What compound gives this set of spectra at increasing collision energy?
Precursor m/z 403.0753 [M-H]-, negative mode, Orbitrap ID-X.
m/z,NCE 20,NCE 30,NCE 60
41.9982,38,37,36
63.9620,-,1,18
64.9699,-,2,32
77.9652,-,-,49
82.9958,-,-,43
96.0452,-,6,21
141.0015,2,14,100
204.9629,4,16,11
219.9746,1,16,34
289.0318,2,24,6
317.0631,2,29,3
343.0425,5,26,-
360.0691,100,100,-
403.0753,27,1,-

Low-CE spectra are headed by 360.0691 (C13H18N3O5S2-); high-CE spectra are headed by 141.0015 (C6H5O2S-).
1. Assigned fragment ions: 360.0691 C13H18N3O5S2-; 343.0425 C13H15N2O5S2-; 317.0631 C12H17N2O4S2-; 289.0318 C10H13N2O4S2-; 219.9746 C6H6NO4S2-; 204.9629 C6H5O4S2-; 141.0015 C6H5O2S-; 96.0452 C5H6NO-
2. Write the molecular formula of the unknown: C14H20N4O6S2
3. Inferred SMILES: c1sc(S(=O)(=O)N2CCN(C(C)C(=O)NC(N)=O)CC2)cc1C(=O)OC
